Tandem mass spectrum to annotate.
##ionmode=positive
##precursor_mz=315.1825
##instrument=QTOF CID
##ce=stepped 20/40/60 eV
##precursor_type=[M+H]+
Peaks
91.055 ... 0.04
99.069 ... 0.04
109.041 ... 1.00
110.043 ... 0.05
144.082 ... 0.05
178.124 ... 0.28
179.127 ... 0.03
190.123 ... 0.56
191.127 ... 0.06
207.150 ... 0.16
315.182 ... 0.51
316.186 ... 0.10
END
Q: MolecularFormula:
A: C17H22N4O2
Q: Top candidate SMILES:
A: c1(C2C(CNC(=O)c3cn[nH]c3C)OCCN2C)ccccc1
